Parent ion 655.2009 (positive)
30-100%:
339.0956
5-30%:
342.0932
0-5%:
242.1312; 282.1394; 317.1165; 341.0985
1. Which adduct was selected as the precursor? [2M+Na]+
2. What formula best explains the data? C11H19F3N2O3S
3. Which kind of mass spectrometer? Bruker timsTOF Pro 2
4. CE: 20 eV
5. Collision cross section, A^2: 220.2
